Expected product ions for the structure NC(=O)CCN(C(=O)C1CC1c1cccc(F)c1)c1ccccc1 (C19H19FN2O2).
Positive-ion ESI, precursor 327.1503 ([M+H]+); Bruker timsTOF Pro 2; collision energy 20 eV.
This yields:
> 106.0657[10.7]
> 135.0611[4.1] C9H8F+
> 145.0454[3.1] C10H6F+
> 148.0762[6.9] C9H10NO+
> 163.0560[100.0] C10H8FO+
> 165.1030[6.1]
> 256.1146[3.6] C16H15FNO+
> 268.1138[19.0] C17H15FNO+
> 310.1244[53.8] C19H17FNO2+
CCS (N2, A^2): 177.1
